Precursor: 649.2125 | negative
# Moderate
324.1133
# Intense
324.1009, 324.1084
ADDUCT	[2M-H]-
NEUTRAL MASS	325.1096
FORMULA	C14H19N3O4S
INSTRUMENT	Bruker timsTOF Pro 2
COLLISION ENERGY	40 eV
CCS	233.5
